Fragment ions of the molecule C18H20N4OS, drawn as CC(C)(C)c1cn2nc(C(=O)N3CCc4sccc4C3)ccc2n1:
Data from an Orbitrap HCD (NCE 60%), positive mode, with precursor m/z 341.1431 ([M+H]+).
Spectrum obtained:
big peaks, over 30%: [123.0263 148.0216 166.0323]
mid-size peaks, 5 to 30%: [44.9794 79.0542 104.0494 111.0263 138.0372 139.0213 151.0087 176.1184 231.1243]
small peaks, up to 5%: [57.0699 121.0106 122.0601 160.0871]
